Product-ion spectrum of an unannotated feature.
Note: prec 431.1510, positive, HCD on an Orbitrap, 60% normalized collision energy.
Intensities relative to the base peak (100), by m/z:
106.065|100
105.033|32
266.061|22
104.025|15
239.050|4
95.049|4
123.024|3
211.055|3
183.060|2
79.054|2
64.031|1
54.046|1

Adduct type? [M+H]+. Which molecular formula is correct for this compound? C24H19FN4O3. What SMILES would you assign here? NC(=O)Nc1ccc(CNC(=O)c2ccccc2-c2ncc(-c3ccc(F)cc3)o2)cc1.
